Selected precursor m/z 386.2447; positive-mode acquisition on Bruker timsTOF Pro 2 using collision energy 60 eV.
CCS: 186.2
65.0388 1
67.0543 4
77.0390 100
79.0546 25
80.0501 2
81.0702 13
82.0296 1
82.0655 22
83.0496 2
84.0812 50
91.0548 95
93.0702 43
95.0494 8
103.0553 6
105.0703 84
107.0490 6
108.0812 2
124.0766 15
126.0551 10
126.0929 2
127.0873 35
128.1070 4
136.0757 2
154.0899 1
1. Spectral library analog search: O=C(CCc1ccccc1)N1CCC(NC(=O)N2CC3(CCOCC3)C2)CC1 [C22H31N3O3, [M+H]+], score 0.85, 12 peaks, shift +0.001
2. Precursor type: [M+H]+
3. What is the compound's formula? C22H31N3O3
4. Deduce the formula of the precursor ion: C22H32N3O3+
5. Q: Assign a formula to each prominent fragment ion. 127.0873 C6H11N2O+, 105.0703 C8H9+, 93.0702 C7H9+, 91.0548 C7H7+, 84.0812 C5H10N+, 82.0655 C5H8N+, 79.0546 C6H7+, 77.0390 C6H5+
6. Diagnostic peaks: 91.0548 = benzyl/tropylium; 84.0812 = tetrahydropyridinium (piperidine type); 77.0390 = phenyl
7. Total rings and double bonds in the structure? 9
8. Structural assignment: O=C(CCc1ccccc1)N1CCC(NC(=O)N2CCC3(CCO3)CC2)CC1
